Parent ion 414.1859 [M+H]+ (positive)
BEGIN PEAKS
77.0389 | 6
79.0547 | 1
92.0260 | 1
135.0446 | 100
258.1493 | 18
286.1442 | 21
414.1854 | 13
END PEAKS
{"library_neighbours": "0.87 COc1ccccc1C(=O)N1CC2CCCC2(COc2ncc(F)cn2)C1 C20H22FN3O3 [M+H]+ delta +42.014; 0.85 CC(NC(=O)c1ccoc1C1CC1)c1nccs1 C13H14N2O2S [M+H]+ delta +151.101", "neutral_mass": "413.1773", "candidate_formulas": "C22H27N3O3S (+3.2 ppm), C16H24FN7O5 (-8.9 ppm), C17H36NO4PS2 (-9.0 ppm); 111 CHNOPSFCl formulas within 10 ppm", "formula": "C22H27N3O3S", "diagnostic_ions": "135.0446 = methylenedioxybenzyl or methoxybenzoyl; 77.0389 = phenyl", "rdbe": "11", "smiles": "COc1ccccc1C(=O)N1C(C(=O)Nc2nc(C)c(C)s2)CC2CCCCC21", "name": "N-(4,5-dimethyl-1,3-thiazol-2-yl)-1-(2-methoxybenzoyl)-octahydro-1H-indole-2-carboxamide", "instrument": "Bruker timsTOF Pro 2", "collision_energy": "stepped 20/40/60 eV", "ccs": "201.6"}
